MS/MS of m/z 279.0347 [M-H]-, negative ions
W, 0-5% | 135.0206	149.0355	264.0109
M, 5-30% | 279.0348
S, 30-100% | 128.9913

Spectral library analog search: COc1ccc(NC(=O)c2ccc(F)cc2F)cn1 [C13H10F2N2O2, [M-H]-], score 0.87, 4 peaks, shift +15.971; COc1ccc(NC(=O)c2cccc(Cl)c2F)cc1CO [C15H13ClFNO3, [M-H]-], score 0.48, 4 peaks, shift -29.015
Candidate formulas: C8H7F3N4O4 (+0.1 ppm), C13H10ClFN2O2 (+1.8 ppm), C6H7ClF2N8O (+7.3 ppm), C7H15Cl2FN2O4 (+9.6 ppm), C9H14FN2O3PS (-9.6 ppm); 53 CHNOPSFCl formulas within 10 ppm
Elemental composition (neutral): C13H10ClFN2O2
Major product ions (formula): 149.0355 C7H5N2O2-; 128.9913 C6H3ClF-
Q: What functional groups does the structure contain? amide; methoxy; benzene ring; pyridine; aryl fluoride; aryl chloride
Elucidated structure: COc1ccc(NC(=O)c2cc(Cl)ccc2F)cn1
MS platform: Bruker timsTOF Pro 2
Collision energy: 20/40/60 eV combined
CCS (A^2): 161.7
